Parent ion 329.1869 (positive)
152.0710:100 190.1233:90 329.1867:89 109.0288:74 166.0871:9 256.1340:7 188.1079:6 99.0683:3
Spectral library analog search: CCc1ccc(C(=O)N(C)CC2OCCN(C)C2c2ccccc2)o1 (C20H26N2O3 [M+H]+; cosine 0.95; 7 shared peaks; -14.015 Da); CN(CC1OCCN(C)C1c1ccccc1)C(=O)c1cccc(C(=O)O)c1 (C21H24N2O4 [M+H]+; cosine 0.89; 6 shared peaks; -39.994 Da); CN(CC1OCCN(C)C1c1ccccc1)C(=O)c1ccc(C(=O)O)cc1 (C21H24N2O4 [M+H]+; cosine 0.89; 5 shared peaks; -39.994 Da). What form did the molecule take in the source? [M+H]+. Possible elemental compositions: C19H24N2O3 (+2.8 ppm), C17H21FN6 (-4.7 ppm), C15H28F3O2P (+5.2 ppm), C19H27ClF2 (+8.2 ppm), C9H28N8OS2 (-9.5 ppm); 37 CHNOPSFCl formulas within 10 ppm. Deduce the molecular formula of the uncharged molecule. C19H24N2O3. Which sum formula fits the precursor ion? C19H25N2O3+. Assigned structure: Cc1ccoc1C(=O)N(C)CC1OCCN(C)C1c1ccccc1. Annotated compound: N,3-dimethyl-N-{[(2S,3S)-4-methyl-3-phenylmorpholin-2-yl]methyl}furan-2-carboxamide. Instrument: Bruker timsTOF Pro 2. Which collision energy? 20 eV. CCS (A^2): 179.2.
